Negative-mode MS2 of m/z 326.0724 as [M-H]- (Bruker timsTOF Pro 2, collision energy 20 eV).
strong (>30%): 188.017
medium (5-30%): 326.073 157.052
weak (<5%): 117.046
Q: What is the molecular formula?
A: C15H13N5O2S
Q: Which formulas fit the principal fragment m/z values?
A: 157.052 C8H5N4-
Q: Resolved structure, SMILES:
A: O=C(CSc1nnc2[nH]c3ccccc3n12)NCc1ccco1
